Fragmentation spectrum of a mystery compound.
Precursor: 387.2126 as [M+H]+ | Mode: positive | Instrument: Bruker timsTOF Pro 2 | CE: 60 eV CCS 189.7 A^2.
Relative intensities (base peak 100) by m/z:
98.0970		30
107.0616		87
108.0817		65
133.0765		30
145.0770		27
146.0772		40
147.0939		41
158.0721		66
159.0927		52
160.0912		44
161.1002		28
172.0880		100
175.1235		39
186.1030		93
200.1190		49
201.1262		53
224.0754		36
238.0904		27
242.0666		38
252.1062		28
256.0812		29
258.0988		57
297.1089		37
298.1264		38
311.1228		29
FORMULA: C17H25F3N6O
GROUPS: alcohol; tertiary amine; aniline nitrogen; piperazine; trifluoromethyl
SMILES: Cc1c(N2CCN(CC(C)(C)O)C(C)C2)nn2c(C(F)(F)F)nnc2c1C
